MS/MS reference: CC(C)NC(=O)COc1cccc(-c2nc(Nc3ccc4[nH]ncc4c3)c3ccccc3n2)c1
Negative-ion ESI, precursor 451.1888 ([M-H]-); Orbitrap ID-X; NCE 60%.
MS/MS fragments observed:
**0-5%** 232.073, 321.090
**5-30%** 118.029, 205.064, 320.091, 324.111, 348.088, 352.119
**30-100%** 350.104, 351.111
